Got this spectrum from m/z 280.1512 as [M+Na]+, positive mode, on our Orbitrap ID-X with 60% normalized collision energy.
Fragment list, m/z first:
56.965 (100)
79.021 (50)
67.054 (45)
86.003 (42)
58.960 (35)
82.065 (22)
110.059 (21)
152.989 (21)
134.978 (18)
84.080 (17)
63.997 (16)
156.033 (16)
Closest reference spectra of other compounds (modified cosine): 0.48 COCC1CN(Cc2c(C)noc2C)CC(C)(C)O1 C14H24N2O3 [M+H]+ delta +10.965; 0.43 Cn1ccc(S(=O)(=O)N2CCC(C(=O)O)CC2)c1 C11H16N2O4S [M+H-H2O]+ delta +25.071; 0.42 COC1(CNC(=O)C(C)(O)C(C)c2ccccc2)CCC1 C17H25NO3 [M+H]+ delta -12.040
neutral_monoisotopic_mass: 257.1627
State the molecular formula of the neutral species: C13H23NO4
The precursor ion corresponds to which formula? C13H23NNaO4+
Please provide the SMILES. O=C(OC)C(CC)C(=O)N1CCC(C)C(OC)C1
